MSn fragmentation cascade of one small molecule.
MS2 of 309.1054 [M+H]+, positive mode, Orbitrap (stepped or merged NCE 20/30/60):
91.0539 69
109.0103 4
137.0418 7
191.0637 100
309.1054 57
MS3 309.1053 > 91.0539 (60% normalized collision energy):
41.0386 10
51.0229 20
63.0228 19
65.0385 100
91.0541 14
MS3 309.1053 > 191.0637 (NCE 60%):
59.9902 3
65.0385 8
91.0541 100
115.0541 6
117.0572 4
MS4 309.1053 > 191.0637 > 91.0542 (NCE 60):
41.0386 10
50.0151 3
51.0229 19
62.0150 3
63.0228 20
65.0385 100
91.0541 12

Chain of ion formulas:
C18H17N2OS+ -(C11H10N2OS)-> C7H7+
C18H17N2OS+ -(C8H6O)-> C10H11N2S+ -(C3H4N2S)-> C7H7+
Empirical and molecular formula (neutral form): C18H16N2OS
SMILES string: O=C(Cc1ccccc1)Nc1ncc(Cc2ccccc2)s1
Identify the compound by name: N-(5-benzyl-1,3-thiazol-2-yl)-2-phenylacetamide
